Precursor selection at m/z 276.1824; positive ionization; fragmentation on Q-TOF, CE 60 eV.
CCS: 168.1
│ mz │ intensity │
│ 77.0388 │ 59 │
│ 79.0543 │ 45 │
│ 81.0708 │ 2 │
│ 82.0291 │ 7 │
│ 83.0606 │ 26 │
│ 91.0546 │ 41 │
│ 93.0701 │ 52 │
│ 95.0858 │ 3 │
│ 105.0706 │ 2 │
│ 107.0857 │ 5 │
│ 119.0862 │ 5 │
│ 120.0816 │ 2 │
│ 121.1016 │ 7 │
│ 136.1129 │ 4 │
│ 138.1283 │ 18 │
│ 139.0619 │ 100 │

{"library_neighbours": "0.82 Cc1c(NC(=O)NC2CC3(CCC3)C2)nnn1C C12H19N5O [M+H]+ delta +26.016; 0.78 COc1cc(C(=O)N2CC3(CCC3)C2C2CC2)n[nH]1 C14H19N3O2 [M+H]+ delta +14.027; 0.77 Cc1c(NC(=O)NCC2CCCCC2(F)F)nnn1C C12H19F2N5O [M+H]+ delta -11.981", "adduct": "[M+H]+", "neutral_mass": "275.1746", "candidate_formulas": "C14H21N5O (+1.9 ppm), C13H26ClN3O (-4.8 ppm), C9H21F4N5 (+6.6 ppm), C13H25NO5 (+6.7 ppm); 7 CHNOPSFCl formulas within 10 ppm", "formula": "C14H21N5O", "smiles": "Cc1c(NC(=O)N2CC3C4CCC(C4)C3C2)nnn1C"}
